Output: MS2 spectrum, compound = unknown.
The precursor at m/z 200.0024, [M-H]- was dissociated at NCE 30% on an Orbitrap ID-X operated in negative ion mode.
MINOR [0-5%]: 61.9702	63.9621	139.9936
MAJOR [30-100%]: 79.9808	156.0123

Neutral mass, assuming [M-H]-: 200.0024 + 1.0073 = 201.0097 Da.
6 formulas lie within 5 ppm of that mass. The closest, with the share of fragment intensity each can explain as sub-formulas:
C7H7NO4S +0.5 ppm, 100%
C5HF2N5O2 -0.8 ppm, 71%
C5H9F2NOS2 +1.6 ppm, 1%
Anyone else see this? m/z 79.9808 fits H2NO2S- from C7H7NO4S but nothing from C5HF2N5O2.
Assigned: C7H7NO4S; ppm error +0.5; rings + double bonds 5.
Product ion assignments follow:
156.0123 C6H6NO2S-, loss of carbon dioxide (CO2)
79.9808 H2NO2S-, loss of C7H4O2
Result: 4-Sulfamoylbenzoic acid | C7H7NO4S | c1cc(C(=O)O)ccc1S(N)(=O)=O
